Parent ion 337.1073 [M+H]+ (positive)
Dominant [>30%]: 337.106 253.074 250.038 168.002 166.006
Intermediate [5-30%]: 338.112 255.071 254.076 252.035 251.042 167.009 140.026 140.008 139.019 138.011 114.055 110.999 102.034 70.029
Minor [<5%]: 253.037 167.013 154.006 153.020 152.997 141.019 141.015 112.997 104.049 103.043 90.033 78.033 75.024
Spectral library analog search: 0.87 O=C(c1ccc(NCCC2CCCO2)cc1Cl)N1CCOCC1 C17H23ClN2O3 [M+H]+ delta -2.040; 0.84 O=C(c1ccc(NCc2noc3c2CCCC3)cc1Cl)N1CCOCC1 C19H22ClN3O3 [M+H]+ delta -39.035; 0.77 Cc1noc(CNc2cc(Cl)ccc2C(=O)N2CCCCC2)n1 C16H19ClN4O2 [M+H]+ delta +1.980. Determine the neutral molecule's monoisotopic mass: 336.0989. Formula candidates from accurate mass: C15H17ClN4O3 (+3.3 ppm), C19H17N2O2P (-8.2 ppm), C12H18ClF5N2O (-8.2 ppm), C16H12N6O3 (+8.7 ppm); 93 CHNOPSFCl formulas within 10 ppm. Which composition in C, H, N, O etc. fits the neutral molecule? C15H17ClN4O3. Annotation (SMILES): Cc1nc(CNc2ccc(C(=O)N3CCOCC3)c(Cl)c2)no1. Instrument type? Bruker timsTOF Pro 2. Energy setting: stepped 20/40/60 eV. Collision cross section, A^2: 242.9.
